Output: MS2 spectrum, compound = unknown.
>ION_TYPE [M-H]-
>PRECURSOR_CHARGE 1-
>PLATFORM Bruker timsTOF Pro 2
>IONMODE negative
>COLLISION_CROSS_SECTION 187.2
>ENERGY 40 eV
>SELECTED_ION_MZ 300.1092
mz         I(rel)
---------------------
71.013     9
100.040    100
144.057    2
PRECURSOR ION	C14H14N5O3-
FORMULA	C14H15N5O3
RDBE	10
GROUPS	carboxylic acid; urea; pyridine; pyrazole
SMILES	O=C(O)C1CN(C(=O)NCc2ccnc(-n3cccn3)c2)C1
